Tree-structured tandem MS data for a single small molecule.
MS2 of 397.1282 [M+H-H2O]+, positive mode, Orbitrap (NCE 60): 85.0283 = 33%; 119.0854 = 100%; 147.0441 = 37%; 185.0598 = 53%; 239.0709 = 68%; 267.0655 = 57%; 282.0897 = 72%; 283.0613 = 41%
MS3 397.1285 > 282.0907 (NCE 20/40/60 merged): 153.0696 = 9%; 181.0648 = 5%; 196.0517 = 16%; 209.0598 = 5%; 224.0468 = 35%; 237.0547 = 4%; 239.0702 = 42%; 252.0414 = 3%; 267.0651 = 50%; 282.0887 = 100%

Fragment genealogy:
C22H21O7+ -(C5H7O3)-> C17H14O4+
{"formula": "C22H22O8", "np_class": "Shikimates and Phenylpropanoids > Lignans", "smiles": "c1c2c(cc3c1C(c1cc(OC)c(OC)c(OC)c1)C1C(=O)OCC1C3O)OCO2"}
